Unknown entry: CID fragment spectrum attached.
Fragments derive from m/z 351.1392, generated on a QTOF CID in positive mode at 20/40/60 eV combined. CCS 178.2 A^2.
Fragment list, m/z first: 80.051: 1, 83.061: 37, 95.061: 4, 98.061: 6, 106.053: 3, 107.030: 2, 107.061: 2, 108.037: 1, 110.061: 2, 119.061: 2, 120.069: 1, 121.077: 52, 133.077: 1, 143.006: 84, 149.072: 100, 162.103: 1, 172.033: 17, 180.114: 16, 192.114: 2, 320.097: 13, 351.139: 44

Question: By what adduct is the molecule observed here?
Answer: [M+H]+
Question: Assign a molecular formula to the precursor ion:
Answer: C17H21ClFN4O+
Question: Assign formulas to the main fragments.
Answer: 320.097 C16H16ClFN3O+; 180.114 C9H14N3O+; 172.033 C8H8ClFN+; 149.072 C8H9N2O+; 143.006 C7H5ClF+; 98.061 C5H8NO+; 83.061 C4H7N2+
Question: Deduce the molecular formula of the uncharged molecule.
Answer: C17H20ClFN4O
Question: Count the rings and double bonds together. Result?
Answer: 9
Question: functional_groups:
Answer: lactam; secondary amine; benzene ring; imidazole; aryl fluoride; aryl chloride
Question: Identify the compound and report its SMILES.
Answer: CN1C(=O)CC(CNCc2cc(F)cc(Cl)c2)C1c1nccn1C
